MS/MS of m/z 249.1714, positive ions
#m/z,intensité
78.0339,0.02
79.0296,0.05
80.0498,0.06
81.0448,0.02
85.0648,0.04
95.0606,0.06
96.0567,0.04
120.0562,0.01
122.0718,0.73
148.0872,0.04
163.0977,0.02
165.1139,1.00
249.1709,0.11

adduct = [M+H]+
neutral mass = 248.1637
formula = C13H20N4O
precursor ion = C13H21N4O+
fragments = 165.1139 C8H13N4+; 148.0872 C8H10N3+; 122.0718 C6H8N3+; 96.0567 C4H6N3+; 95.0606 C5H7N2+; 85.0648 C5H9O+; 80.0498 C5H6N+; 79.0296 C4H3N2+
smiles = CC(C)CC(=O)N1CCN(c2ncccn2)CC1
instrument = Bruker timsTOF Pro 2
collision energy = 20/40/60 eV combined
ccs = 159.4
